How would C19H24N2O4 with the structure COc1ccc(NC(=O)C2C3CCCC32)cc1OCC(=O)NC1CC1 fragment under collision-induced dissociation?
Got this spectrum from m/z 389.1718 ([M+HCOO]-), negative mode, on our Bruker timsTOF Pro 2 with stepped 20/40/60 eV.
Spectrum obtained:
# over 30%
343.167 [C19H23N2O4-], 230.082 [C13H12NO3-]
# 5 to 30%
328.142 [C18H20N2O4-], 202.087 [C12H12NO2-], 246.112 [C14H16NO3-], 283.145 [C17H19N2O2-]
# up to 5%
311.141 [C18H19N2O3-], 122.025, 149.011, 283.152
Ion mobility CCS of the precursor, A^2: 194.6
